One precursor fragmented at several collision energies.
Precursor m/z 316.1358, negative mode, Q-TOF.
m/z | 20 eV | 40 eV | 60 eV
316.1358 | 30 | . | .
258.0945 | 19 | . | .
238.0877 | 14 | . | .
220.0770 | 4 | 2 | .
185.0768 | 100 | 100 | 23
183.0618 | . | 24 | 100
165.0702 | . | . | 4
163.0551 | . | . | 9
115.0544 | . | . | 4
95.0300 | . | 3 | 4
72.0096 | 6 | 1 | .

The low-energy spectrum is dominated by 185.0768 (C13H10F-), the high-energy spectrum by 183.0618 (C13H8F-).
How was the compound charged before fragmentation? [M-H]-. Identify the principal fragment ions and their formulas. 258.0945 C15H13FNO2-; 238.0877 C15H12NO2-; 185.0768 C13H10F-; 183.0618 C13H8F-. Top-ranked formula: C18H20FNO3. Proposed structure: C(=O)(NC(c1ccccc1)c1ccc(F)cc1)C(O)C(C)(C)O.
